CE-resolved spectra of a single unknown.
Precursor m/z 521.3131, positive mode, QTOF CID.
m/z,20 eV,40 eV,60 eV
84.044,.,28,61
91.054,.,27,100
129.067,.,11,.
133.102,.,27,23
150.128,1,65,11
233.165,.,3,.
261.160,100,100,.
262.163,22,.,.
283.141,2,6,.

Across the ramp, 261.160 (C15H21N2O2+) is the base peak at the low end and 91.054 (C7H7+) at the high end.
adduct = [2M+H]+
fragments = 261.160 C15H21N2O2+; 150.128 C10H16N+; 133.102 C10H13+; 129.067 C5H9N2O2+; 91.054 C7H7+; 84.044 C4H6NO+
formula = C15H20N2O2
smiles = CCC(CNC(=O)C1CCC(=O)N1)c1ccccc1
